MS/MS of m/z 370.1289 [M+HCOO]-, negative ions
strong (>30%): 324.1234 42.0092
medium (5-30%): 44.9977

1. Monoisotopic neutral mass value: 325.1306
2. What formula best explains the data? C14H20ClN5O2
3. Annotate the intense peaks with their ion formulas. 324.1234 C14H19ClN5O2-
4. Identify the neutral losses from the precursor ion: CH2O2 (formic acid from the adduct) to 324.1234
5. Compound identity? 1-butyl-N-(3-chloro-4,5-dimethoxybenzyl)-1H-tetrazol-5-amine
6. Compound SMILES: Clc1cc(CNc2nnnn2CCCC)cc(OC)c1OC
7. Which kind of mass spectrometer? Orbitrap ID-X
8. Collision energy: NCE 20
